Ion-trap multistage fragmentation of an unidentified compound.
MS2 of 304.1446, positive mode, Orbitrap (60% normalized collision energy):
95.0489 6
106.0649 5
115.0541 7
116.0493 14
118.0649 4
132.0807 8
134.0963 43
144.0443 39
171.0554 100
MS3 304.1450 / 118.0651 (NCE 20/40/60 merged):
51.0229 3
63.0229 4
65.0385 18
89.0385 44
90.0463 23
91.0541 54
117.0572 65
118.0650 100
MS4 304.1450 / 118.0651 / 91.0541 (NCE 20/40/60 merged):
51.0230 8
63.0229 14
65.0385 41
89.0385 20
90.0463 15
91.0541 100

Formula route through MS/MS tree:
C19H18N3O+, minus C11H10N2O gives C8H8N+, minus CHN gives C7H7+
Question: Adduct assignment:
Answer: [M+H]+
Question: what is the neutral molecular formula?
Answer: C19H17N3O
Question: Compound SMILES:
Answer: c12ccccc1C(C)CN2C(=O)c1cn[nH]c1-c1ccccc1
